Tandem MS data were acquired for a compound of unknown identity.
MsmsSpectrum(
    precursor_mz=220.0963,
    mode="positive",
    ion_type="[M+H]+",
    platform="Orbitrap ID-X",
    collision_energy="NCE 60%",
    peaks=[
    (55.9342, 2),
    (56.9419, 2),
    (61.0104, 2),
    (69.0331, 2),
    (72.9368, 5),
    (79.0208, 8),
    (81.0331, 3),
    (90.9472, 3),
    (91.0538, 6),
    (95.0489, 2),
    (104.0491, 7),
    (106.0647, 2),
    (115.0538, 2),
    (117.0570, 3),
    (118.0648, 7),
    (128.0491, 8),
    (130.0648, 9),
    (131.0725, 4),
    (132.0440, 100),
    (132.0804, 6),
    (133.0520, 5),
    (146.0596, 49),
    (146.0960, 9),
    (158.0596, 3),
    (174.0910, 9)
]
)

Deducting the [M+H]+ adduct from the precursor gives 220.0963 - 1.0073 = 219.0890 Da.
Exam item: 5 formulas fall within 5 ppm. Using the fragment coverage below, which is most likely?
C10H15F2NS -1.4 ppm, 4%
C7H14ClN5O +1.5 ppm, 5%
C6H14N5O2P +2.3 ppm, 82%
C12H13NO3 -2.4 ppm, 92%
C12H13NO3 accounts for the largest share of fragment intensity and is selected (-2.4 ppm, RDBE 7).
With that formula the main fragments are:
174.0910 C11H12NO+, loss of formic acid (or H2O + CO) (CH2O2)
146.0960 C10H12N+, loss of C2H2O3
146.0596 C9H8NO+, loss of C3H6O2
132.0440 C8H6NO+, loss of C4H8O2
130.0648 C9H8N+, loss of C3H6O3
128.0491 C9H6N+, loss of C3H8O3
118.0648 C8H8N+, loss of C4H6O3
For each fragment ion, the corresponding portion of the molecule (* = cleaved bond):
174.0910 *CCC1Cc2ccccc2NC1=O
146.0596 *C1Cc2ccccc2NC1=O
132.0440 *Cc1ccccc1NC(*)=O
Output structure O=C(O)CCC1Cc2ccccc2NC1=O, formula C12H13NO3.
